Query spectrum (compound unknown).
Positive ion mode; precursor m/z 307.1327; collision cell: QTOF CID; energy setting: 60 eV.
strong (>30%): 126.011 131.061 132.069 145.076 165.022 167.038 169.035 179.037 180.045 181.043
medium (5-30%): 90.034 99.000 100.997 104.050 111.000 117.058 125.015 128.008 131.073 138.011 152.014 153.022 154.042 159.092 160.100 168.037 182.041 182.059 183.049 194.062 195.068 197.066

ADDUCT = [M+H]+
NEUTRAL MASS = 306.1247
PRECURSOR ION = C15H20ClN4O+
FRAGMENTS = 179.037 C9H8ClN2+, 167.038 C8H8ClN2+, 145.076 C9H9N2+
FORMULA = C15H19ClN4O
GROUPS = aniline nitrogen, benzene ring, aryl chloride
SMILES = CC(C)c1nnc(CN2CCN(C)c3cc(Cl)ccc32)o1
